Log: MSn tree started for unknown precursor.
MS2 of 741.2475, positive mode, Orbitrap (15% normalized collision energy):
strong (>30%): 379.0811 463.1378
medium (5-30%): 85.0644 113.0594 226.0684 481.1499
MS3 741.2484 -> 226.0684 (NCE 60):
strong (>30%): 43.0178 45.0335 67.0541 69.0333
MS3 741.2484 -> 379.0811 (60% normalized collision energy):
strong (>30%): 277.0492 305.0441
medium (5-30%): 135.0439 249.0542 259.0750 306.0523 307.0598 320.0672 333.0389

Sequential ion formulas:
C34H40F3N2O13+ -(C26H29NO10)-> C8H11F3NO3+
C34H40F3N2O13+ -(C13H25F3N2O6)-> C21H15O7+
1. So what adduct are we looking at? [M+NH4]+
2. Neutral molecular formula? C34H36F3NO13
3. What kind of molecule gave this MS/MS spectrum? Phenylpropanoids and polyketides > Anthracyclines
4. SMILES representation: CCCCC(=O)OCC(=O)C1(O)Cc2c(O)c3c(c(O)c2C(OC2CC(NC(=O)C(F)(F)F)C(O)C(C)O2)C1)C(=O)c1c(OC)cccc1C3=O
5. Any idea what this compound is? Valrubicin
